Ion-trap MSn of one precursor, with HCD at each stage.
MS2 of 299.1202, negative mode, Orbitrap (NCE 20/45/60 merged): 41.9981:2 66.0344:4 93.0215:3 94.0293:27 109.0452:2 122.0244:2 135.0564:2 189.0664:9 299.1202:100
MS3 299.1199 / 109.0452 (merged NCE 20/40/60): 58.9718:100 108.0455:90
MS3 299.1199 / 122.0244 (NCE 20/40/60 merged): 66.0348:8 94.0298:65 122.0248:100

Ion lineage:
C17H16FN2O2-, minus C10H10N2O2 gives C7H6F-
C17H16FN2O2-, minus C11H12FN gives C6H4NO2-
Question: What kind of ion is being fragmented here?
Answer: [M-H]-
Question: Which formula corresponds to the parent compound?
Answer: C17H17FN2O2
Question: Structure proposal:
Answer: Fc1ccc(CC2CCN(C(=O)c3cc[nH]c(=O)c3)C2)cc1
